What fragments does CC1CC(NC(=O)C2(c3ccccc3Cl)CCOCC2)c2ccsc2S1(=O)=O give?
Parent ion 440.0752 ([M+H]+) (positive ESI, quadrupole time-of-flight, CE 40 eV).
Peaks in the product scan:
125.016,86%
130.078,5%
135.027,7%
136.035,51%
137.043,36%
138.995,5%
139.032,28%
141.071,7%
142.079,21%
151.032,56%
156.979,13%
165.048,25%
167.027,5%
177.047,42%
195.058,100%
201.004,9%
Ion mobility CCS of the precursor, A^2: 187.9
